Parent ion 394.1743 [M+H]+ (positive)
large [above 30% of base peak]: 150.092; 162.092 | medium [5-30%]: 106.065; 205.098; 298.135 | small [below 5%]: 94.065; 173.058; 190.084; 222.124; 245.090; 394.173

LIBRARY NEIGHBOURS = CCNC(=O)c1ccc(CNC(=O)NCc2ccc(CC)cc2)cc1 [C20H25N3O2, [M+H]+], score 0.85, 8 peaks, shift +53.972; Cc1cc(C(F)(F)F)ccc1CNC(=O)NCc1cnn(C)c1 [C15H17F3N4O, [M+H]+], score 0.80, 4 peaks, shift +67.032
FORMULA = C20H22F3N3O2
PRECURSOR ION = C20H23F3N3O2+
FRAGMENTS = 222.124 C11H16N3O2+; 205.098 C11H13N2O2+; 190.084 C9H11F3N+; 162.092 C10H12NO+; 150.092 C9H12NO+; 106.065 C7H8N+
SMILES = CCNC(=O)c1ccc(CNC(=O)NC(C)c2ccc(C(F)(F)F)cc2)cc1
INSTRUMENT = Bruker timsTOF Pro 2
COLLISION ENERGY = 20 eV
CCS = 194.0
